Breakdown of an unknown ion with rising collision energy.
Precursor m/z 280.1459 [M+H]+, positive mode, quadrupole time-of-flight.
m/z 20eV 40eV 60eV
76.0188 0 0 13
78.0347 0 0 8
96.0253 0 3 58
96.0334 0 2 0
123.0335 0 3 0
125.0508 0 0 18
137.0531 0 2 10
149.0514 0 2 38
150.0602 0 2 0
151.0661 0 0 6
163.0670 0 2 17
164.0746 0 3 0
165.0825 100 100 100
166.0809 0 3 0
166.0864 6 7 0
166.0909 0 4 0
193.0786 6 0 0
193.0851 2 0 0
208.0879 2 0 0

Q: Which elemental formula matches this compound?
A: C14H18FN3O2
Q: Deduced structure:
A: O=C(C1CCCN1c1cccc(F)n1)N1CCOCC1
